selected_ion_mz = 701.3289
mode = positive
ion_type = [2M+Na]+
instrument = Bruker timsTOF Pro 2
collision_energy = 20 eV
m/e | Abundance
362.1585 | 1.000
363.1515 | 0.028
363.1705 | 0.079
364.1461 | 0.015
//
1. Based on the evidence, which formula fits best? C18H21N5O2
2. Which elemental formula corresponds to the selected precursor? C36H42N10NaO4+
3. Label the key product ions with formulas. 362.1585 C18H21N5NaO2+
